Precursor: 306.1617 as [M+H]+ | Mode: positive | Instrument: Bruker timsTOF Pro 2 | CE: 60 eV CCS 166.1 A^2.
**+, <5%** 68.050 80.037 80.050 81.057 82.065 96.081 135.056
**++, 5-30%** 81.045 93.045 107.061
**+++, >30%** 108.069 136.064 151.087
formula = C16H20FN3O2
smiles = COc1cc(F)ccc1N(C)C(=O)c1cc(C(C)C)n(C)n1
